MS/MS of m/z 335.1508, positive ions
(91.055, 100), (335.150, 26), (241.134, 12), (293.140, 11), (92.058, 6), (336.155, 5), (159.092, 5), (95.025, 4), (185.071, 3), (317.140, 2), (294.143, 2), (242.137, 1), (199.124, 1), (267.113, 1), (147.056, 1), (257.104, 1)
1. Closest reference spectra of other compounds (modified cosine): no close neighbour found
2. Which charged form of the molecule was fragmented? [M+H]+
3. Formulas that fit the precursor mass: C19H18N4O2 (+1.6 ppm), C16H24F2O3S (+6.3 ppm), C15H14N10 (+9.7 ppm); 57 CHNOPSFCl formulas within 10 ppm
4. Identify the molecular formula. C19H18N4O2
5. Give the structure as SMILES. CC(=O)Nc1cccc(NC(=O)c2cnn(Cc3ccccc3)c2)c1
6. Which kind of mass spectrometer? Bruker timsTOF Pro 2
7. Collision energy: 20/40/60 eV combined
8. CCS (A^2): 177.8
